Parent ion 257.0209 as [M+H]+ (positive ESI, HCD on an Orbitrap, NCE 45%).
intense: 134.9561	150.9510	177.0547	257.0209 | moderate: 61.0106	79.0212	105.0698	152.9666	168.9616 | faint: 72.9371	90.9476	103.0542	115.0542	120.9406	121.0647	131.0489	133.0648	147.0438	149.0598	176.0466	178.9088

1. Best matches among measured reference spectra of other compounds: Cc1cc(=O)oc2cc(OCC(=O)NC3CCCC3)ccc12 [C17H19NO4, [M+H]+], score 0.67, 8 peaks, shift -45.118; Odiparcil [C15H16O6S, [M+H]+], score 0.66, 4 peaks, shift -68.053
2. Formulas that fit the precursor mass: C10H9O6P (-0.2 ppm), C11H9ClO5 (-0.9 ppm), C6H10Cl2N4O3 (+2.5 ppm), C7H7F3N2O3S (+2.6 ppm), C6H6F2N2O7 (-2.7 ppm); 17 CHNOPSFCl formulas within 5 ppm
3. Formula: C10H9O6P
4. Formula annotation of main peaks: 177.0547 C10H9O3+, 115.0542 C9H7+, 103.0542 C8H7+
5. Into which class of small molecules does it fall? Phenylpropanoids and polyketides > Coumarins and derivatives
6. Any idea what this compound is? 4-Methylumbelliferyl phosphate
7. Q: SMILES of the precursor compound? Cc1cc(=O)oc2cc(OP(=O)(O)O)ccc12
